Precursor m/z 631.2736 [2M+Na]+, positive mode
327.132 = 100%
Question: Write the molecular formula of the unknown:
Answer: C16H20N2O4
Question: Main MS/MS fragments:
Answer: 327.132 C16H20N2NaO4+
Question: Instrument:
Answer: Bruker timsTOF Pro 2
Question: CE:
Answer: 20/40/60 eV combined
Question: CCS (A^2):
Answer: 225.3
